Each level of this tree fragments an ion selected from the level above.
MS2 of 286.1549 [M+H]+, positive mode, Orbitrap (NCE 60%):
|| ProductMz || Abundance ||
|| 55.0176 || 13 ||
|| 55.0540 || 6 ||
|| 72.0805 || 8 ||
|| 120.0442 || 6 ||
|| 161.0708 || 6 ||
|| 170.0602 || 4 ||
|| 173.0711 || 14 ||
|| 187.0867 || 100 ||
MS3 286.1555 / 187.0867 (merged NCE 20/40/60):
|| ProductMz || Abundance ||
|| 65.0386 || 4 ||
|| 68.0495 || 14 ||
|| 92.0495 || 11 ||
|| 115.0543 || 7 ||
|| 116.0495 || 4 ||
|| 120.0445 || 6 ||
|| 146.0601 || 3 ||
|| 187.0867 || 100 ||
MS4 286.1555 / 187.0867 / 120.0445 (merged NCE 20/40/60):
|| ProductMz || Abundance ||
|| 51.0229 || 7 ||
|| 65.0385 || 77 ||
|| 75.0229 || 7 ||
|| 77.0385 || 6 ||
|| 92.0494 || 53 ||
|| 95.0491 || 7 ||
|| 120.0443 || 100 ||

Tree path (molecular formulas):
C16H20N3O2+, minus C5H9NO gives C11H11N2O+
Question: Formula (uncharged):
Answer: C16H19N3O2
Question: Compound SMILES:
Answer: CC1CC1NC(=O)CCCc1nc2ccccc2c(=O)[nH]1
